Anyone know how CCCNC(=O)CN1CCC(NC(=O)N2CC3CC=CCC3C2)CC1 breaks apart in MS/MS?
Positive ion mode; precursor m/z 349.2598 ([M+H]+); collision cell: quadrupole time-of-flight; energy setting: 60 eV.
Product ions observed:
Peak: 72.0813, Intensity: 4; Peak: 77.0391, Intensity: 10; Peak: 79.0546, Intensity: 24; Peak: 91.0546, Intensity: 12; Peak: 93.0701, Intensity: 8; Peak: 96.0449, Intensity: 7; Peak: 96.0814, Intensity: 13; Peak: 105.0705, Intensity: 6; Peak: 107.0859, Intensity: 12; Peak: 124.1125, Intensity: 7; Peak: 139.0872, Intensity: 100; Peak: 150.0919, Intensity: 7
